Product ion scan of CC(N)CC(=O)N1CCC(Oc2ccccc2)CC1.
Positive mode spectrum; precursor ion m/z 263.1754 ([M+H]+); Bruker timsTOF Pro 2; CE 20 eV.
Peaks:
Tall (over 30%) at m/z 126.0919, 220.1339, 246.1495, 263.1763.
Medium (5 to 30%) at m/z 84.0818, 178.1234, 202.1234, 204.1026.
CCS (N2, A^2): 169.2
